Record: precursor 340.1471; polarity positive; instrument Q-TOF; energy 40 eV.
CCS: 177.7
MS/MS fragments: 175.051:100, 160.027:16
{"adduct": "[M+H]+", "neutral_mass": "339.1394", "candidate_formulas": "C16H19F2N3O3 (+1.1 ppm), C13H20F3N3O4 (-2.3 ppm), C21H22ClNO (+2.5 ppm), C13H23F2N3O3S (-8.8 ppm), C11H17F4N7O (-9.6 ppm); 50 CHNOPSFCl formulas within 10 ppm", "formula": "C16H19F2N3O3", "precursor_ion": "C16H20F2N3O3+", "fragments": "175.051 C9H7N2O2+, 160.027 C8H4N2O2+", "smiles": "COc1cccn2ncc(C(=O)NCC3(O)CCC(F)(F)CC3)c12"}
